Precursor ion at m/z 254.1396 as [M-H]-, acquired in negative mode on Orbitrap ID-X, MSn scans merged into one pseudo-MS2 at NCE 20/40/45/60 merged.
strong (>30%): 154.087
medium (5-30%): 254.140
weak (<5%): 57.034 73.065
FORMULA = C13H21NO4
FRAGMENTS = 154.087 C8H12NO2-
NEUTRAL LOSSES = C5H8O2 (a Boc group, as isobutene + CO2) to 154.087
GROUPS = carboxylic acid, carbamate, piperidine, pyrrolidine
SMILES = CC(C)(C)OC(=O)N1C2CCC1CC(C(=O)O)C2
